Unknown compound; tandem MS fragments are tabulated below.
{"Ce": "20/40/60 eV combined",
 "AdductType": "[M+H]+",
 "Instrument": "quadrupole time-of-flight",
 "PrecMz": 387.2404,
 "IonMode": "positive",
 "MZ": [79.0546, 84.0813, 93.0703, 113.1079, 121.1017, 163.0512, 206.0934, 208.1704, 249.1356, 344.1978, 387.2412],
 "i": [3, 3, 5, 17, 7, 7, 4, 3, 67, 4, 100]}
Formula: C21H30N4O3
Smiles: O=C(CCC1CCCCC1)N1CCN(CCn2c(=O)oc3cccnc32)CC1
